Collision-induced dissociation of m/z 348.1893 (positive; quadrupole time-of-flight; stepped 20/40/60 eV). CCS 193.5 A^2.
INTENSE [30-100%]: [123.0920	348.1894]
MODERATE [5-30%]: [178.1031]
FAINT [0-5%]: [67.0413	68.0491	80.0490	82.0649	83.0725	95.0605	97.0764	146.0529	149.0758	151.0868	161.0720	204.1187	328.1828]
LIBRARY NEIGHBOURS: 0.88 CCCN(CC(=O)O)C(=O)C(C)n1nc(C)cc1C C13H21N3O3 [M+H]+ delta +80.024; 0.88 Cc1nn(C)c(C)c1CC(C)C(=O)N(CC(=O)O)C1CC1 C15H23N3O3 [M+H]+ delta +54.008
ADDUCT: [M+H]+
CANDIDATE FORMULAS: C19H23F2N3O (+3.2 ppm), C19H26FN3S (-3.2 ppm), C15H29ClF3NO2 (-5.4 ppm), C16H30ClN3OS (+6.4 ppm), C12H20F3N9 (+7.6 ppm); 34 CHNOPSFCl formulas within 10 ppm
FORMULA: C19H23F2N3O
PRECURSOR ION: C19H24F2N3O+
RDBE: 9
SMILES: Cc1cc(F)cc(C2(F)CCN(C(=O)C(C)c3c(C)n[nH]c3C)C2)c1
